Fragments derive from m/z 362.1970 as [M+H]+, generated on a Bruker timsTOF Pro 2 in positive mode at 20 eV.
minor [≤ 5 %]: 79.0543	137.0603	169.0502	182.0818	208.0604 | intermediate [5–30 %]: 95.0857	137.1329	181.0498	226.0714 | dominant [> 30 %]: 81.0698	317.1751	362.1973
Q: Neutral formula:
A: C20H27NO5
Q: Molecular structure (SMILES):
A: COc1cc(C(=O)OC2CC3CC(C2C)C3(C)C)ccc1OCC(N)=O
